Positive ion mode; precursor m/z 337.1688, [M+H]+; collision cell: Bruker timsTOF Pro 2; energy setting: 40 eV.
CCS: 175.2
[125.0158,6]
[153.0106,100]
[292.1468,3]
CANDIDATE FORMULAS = C15H26ClFN2O3 (-0.2 ppm), C18H25ClN2O2 (+3.2 ppm), C11H21F5N4O2 (+9.1 ppm), C9H18F2N10O2 (+9.8 ppm); 42 CHNOPSFCl formulas within 10 ppm
FORMULA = C18H25ClN2O2
GROUPS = amide, benzene ring, piperidine, aryl chloride
NAME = 3-[1-(2-chloro-4-methylbenzoyl)piperidin-3-yl]-2,2-dimethylpropanamide
SMILES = Cc1ccc(C(=O)N2CCCC(CC(C)(C)C(N)=O)C2)c(Cl)c1
